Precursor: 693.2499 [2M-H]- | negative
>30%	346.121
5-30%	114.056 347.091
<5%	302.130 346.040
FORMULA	C17H18FN3O4
RDBE	10
SMILES	O=C(O)C1CCN(C(=O)CCCc2nc(-c3ccc(F)cc3)no2)C1
NAME	1-{4-[3-(4-fluorophenyl)-1,2,4-oxadiazol-5-yl]butanoyl}pyrrolidine-3-carboxylic acid
INSTRUMENT	Bruker timsTOF Pro 2
COLLISION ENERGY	40 eV
CCS	251.3
